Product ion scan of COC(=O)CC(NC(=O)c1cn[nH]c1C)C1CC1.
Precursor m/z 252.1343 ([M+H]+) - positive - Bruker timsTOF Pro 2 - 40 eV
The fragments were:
# mass/charge	rel. int. %	ion
67.055	6	C5H7+
83.061	6	C4H7N2+
85.065	28	C5H9O+
95.050	5	C6H7O+
109.040	100	C5H5N2O+
126.067	3	C5H8N3O+
